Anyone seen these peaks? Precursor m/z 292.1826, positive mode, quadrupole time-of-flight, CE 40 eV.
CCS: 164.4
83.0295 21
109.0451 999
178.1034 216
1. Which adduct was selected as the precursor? [M+H]+
2. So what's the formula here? C16H22FN3O
3. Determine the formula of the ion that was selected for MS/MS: C16H23FN3O+
4. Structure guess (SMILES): NC1CCN(C(=O)C2CCCN2Cc2ccc(F)cc2)C1
